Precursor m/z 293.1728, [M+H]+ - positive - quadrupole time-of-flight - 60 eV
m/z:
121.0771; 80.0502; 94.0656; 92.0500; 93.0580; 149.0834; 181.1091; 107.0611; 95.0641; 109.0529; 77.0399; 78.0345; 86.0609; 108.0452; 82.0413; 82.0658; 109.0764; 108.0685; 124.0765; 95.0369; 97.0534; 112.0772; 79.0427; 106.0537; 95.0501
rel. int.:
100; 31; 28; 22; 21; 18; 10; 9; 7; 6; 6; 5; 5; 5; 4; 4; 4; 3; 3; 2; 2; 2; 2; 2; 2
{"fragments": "94.0656 C6H8N+, 92.0500 C6H6N+, 80.0502 C5H6N+", "formula": "C13H20N6O2", "smiles": "COC1CN(Cc2nc(C(C)C)no2)CC1c1c[nH]nn1", "name": "5-{[(3S,4S)-3-methoxy-4-(1H-1,2,3-triazol-4-yl)pyrrolidin-1-yl]methyl}-3-(propan-2-yl)-1,2,4-oxadiazole"}
